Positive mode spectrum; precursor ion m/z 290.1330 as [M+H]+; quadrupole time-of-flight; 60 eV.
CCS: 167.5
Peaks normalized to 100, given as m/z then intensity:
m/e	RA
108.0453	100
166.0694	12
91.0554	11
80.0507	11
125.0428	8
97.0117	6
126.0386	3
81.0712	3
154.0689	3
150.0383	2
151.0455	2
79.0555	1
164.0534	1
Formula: C15H19N3OS
Product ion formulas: 166.0694 C9H12NS+; 108.0453 C6H6NO+; 80.0507 C5H6N+
Any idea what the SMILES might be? Cc1nc2c(s1)CCCC2CNC(=O)c1cc[nH]c1C
